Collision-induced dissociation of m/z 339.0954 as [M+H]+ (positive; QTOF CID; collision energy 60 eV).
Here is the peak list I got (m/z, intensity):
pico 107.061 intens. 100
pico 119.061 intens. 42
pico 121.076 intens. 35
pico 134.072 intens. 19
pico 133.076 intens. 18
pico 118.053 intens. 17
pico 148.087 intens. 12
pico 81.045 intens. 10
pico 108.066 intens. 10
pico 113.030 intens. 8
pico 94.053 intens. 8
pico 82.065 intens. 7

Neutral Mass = 338.0871
Formula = C14H18N4O2S2
Fragments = 134.072 C7H8N3+; 133.076 C8H9N2+; 121.076 C7H9N2+; 119.061 C7H7N2+; 107.061 C6H7N2+
Smiles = Cc1nc(C)c(S(=O)(=O)N2CCC(c3ncccn3)CC2)s1
